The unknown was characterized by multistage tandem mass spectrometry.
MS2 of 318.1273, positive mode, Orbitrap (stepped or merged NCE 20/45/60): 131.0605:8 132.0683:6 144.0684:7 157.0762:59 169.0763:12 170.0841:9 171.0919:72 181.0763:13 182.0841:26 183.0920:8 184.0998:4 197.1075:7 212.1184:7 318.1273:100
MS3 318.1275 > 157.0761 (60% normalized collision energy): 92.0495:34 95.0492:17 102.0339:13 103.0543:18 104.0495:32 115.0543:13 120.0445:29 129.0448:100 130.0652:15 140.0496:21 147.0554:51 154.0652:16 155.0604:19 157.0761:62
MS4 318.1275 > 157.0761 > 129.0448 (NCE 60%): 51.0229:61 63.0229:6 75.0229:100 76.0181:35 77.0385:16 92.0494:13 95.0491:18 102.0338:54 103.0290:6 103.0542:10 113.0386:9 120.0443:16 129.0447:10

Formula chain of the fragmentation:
C16H20N3O2S+ -(C6H11NO2S)-> C10H9N2+ -(C2H4)-> C8H5N2+
Adduct	[M+H]+
Formula	C16H19N3O2S
Smiles	c12ncccc1ccc(C1CCN(S(=O)(=O)C3CC3)CC1)n2
